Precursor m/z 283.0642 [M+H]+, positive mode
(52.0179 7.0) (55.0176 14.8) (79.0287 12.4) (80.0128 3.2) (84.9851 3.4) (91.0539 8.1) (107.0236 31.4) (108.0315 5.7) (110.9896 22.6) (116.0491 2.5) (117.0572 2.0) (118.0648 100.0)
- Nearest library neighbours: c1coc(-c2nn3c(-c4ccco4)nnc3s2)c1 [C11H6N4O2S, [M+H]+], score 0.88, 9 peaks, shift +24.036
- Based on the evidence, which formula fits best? C14H10N4OS
- Major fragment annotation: 91.0539 C7H7+
- Structural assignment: Cc1ccc(-c2nnc3sc(-c4ccco4)nn23)cc1
- Instrument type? Orbitrap ID-X
- Energy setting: NCE 60
